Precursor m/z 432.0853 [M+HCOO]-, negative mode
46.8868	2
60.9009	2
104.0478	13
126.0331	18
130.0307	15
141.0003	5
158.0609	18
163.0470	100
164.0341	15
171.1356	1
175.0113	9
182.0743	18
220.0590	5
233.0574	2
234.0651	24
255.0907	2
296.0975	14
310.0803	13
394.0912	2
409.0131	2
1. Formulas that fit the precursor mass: C16H16F3N3O3S (+1.7 ppm), C21H13F4NO2 (-3.0 ppm), C10H19Cl2F4N5O2 (+4.9 ppm), C18H17ClF3NO3 (+5.7 ppm); 164 CHNOPSFCl formulas within 10 ppm
2. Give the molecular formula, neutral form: C16H16F3N3O3S
3. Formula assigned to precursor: C17H17F3N3O5S-
4. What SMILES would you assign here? Cc1nn(CC(F)(F)F)cc1C(=O)N1CCS(=O)(=O)c2ccccc2C1
5. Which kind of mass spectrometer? Bruker timsTOF Pro 2
6. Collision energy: 60 eV
7. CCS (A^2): 188.6
